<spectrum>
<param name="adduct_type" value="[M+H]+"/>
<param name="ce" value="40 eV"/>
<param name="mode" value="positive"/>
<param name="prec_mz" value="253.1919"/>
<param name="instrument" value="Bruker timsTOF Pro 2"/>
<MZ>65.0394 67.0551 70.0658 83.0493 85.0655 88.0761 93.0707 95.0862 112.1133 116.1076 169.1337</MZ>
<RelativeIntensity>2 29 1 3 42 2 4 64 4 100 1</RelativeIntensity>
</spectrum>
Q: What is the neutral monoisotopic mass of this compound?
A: 252.1838
Q: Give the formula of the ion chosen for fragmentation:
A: C14H25N2O2+
Q: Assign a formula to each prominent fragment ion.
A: 116.1076 C6H14NO+, 112.1133 C7H14N+, 95.0862 C7H11+, 85.0655 C5H9O+, 67.0551 C5H7+
Q: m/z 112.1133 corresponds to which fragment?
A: C7H14N+
Q: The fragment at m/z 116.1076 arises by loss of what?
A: C8H11NO
Q: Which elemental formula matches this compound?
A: C14H24N2O2
Q: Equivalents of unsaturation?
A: 4
Q: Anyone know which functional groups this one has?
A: urea
Q: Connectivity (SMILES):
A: CN(C(=O)NC12CCC(CC1)C2)C1CCOCC1
